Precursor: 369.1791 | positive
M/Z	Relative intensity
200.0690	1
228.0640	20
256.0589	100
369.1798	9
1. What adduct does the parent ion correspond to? [M+H]+
2. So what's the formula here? C19H23F3N2O2
3. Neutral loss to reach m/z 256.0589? C7H15N
4. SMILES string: CC1CCCCN(C(=O)c2cc(N3CCCC3=O)cc(C(F)(F)F)c2)C1
5. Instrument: Bruker timsTOF Pro 2
6. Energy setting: 40 eV
7. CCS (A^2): 187.9
